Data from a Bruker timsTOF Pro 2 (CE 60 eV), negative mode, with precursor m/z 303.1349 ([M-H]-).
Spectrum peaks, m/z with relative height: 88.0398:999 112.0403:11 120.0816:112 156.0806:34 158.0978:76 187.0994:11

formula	C16H20N2O4
smiles	Cc1ccc(N2CCC(C(=O)N(C)CC(=O)O)C2=O)cc1C
name	2-{1-[1-(3,4-dimethylphenyl)-2-oxopyrrolidin-3-yl]-N-methylformamido}acetic acid
